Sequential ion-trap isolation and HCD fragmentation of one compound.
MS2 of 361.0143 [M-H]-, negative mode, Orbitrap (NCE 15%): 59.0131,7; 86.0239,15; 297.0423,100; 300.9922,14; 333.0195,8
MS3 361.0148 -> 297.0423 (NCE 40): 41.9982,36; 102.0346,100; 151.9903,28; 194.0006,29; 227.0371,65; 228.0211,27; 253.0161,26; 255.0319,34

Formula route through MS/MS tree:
C17H11Cl2N2O3- -(CHClO)-> C16H10ClN2O2-
Elemental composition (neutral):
C17H12Cl2N2O3
Report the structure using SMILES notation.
CC(=O)OC1N=C(c2ccccc2Cl)c2cc(Cl)ccc2NC1=O
Q: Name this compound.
Lorazepam acetate
